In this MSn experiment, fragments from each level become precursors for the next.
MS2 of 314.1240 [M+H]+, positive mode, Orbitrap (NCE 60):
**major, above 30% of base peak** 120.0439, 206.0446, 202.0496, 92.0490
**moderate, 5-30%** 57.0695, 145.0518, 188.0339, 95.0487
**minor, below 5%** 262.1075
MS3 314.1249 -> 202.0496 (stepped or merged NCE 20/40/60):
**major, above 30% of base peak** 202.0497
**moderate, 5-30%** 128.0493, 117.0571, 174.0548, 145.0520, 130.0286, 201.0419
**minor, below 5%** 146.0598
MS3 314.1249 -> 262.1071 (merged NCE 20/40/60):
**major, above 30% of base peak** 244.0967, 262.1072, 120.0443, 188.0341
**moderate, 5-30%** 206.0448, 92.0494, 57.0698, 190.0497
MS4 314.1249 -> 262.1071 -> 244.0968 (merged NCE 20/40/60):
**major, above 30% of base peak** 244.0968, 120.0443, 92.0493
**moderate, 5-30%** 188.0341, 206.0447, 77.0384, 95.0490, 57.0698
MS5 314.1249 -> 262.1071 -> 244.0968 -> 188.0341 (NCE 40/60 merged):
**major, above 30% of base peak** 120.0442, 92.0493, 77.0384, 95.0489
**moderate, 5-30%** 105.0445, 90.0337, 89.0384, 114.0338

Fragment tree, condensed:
C15H16N5O3+ -(C4H8N4)-> C11H8NO3+
C15H16N5O3+ -(H4O3)-> C15H12N5+
{"formula": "C15H15N5O3", "smiles": "CCCCn1c(=O)c(C(=O)c2nn[nH]n2)c(O)c2ccccc21", "name": "1-butyl-4-hydroxy-3-(1H-tetraazol-5-ylcarbonyl)-2(1H)-quinolinone"}
